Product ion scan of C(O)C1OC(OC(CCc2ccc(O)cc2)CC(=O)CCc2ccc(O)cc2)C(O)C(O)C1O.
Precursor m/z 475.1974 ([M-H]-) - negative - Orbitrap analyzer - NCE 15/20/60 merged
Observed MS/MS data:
MZ         Abund      annotation
59.0135    49         C2H3O2-
71.0136    19         C3H3O2-
83.0499    84         C5H7O-
89.0243    25         C3H5O3-
119.0350   10         C4H7O4-
179.0559   22         C6H11O6-
189.0917   23         C12H13O2-
295.1322   100
